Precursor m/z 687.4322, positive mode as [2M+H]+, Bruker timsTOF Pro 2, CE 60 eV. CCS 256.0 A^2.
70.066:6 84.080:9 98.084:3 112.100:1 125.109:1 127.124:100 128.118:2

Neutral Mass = 343.2121
Formula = C17H25N7O
Fragments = 127.124 C7H15N2+, 98.084 C5H10N2+, 84.080 C5H10N+, 70.066 C4H8N+
Smiles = Cc1ccc(NC(=O)C(C)N2CCN(C)CC2)cc1-n1nnnc1C
